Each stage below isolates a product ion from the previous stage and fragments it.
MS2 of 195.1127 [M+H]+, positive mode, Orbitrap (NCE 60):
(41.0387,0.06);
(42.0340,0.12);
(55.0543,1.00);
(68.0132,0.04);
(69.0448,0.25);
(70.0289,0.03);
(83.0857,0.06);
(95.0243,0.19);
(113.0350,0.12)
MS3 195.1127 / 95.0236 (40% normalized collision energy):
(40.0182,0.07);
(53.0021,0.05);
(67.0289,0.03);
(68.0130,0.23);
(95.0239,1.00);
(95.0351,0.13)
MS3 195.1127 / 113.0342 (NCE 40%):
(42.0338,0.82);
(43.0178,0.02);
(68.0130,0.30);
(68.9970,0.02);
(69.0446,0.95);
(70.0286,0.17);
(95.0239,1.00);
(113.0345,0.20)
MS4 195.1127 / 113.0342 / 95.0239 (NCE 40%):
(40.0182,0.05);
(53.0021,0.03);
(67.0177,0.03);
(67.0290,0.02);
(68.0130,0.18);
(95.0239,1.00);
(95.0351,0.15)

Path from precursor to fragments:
C10H15N2O2+, minus C6H12O gives C4H3N2O+
C10H15N2O2+, minus C6H10 gives C4H5N2O2+, minus H2O gives C4H3N2O+
{"formula": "C10H14N2O2", "smiles": "O=C(O)c1cnn(C2CCCCC2)c1"}
